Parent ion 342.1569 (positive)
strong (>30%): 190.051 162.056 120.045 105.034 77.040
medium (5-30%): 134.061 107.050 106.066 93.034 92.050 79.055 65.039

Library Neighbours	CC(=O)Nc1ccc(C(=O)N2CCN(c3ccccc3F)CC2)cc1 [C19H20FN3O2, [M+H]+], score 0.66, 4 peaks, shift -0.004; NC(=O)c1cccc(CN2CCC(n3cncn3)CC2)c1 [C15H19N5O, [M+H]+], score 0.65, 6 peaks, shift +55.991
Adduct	[M+H]+
Candidate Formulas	C17H19N5O3 (+2.4 ppm), C9H20F5N5O3 (+2.9 ppm), C11H20N9O2P (+5.5 ppm), C17H19F4N3 (-5.5 ppm), C17H22ClF2N3 (+7.6 ppm); 43 CHNOPSFCl formulas within 10 ppm
Formula	C17H19N5O3
Fragments	190.051 C10H8NO3+, 162.056 C9H8NO2+, 120.045 C7H6NO+, 106.066 C7H8N+, 105.034 C7H5O+, 92.050 C6H6N+, 79.055 C6H7+, 77.040 C6H5+
Smiles	C(=O)(NCc1nnc(C)n1C1CC1)c1ccc2c(c1)N(C)C(=O)CO2
Instrument	Bruker timsTOF Pro 2
Collision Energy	60 eV
Ccs	188.0
